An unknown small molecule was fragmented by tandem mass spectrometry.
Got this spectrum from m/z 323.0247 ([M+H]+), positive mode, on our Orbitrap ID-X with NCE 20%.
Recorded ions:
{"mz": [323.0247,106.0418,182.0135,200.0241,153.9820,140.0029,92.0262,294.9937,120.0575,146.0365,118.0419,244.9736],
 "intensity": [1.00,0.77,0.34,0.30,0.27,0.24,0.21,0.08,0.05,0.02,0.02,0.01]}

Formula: C9H18Cl3N2O2P
Class: Oxazaphosphinanes / Isofamides
Smiles: O=P1(N(CCCl)CCCl)OCCCN1CCCl
Name: Trofosfamide
